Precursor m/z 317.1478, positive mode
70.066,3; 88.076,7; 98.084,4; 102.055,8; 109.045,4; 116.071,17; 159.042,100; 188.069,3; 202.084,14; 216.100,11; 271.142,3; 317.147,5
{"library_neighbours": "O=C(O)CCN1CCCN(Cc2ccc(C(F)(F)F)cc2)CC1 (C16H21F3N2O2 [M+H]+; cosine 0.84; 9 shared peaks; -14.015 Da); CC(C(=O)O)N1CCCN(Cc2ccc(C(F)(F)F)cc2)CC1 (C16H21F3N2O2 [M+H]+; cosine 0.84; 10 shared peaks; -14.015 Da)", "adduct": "[M+H]+", "candidate_formulas": "C15H19F3N2O2 (+2.1 ppm), C12H21ClN6O2 (-2.9 ppm), C8H16F4N8O (+7.0 ppm), C17H26ClFS (-7.1 ppm), C21H17FN2 (+9.3 ppm); 43 CHNOPSFCl formulas within 10 ppm", "formula": "C15H19F3N2O2", "groups": "carboxylic acid; tertiary amine; benzene ring; trifluoromethyl", "smiles": "C(C(=O)O)N1CCCN(Cc2ccc(C(F)(F)F)cc2)CC1", "instrument": "Bruker timsTOF Pro 2", "collision_energy": "40 eV", "ccs": "168.8"}
